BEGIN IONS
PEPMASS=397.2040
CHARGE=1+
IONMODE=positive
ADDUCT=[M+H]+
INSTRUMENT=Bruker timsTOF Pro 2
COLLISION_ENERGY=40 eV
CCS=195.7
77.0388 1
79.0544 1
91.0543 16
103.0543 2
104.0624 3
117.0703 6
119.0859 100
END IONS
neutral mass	396.1962
precursor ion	C22H26FN4O2+
fragments	119.0859 C9H11+; 117.0703 C9H9+; 91.0543 C7H7+
diagnostic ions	91.0543 = benzyl/tropylium
formula	C22H25FN4O2
rdbe	12
groups	amide, methoxy, benzene ring, aryl fluoride
smiles	CCc1ccc(Cn2nnc(C(=O)NCCc3ccc(F)c(OC)c3)c2C)cc1
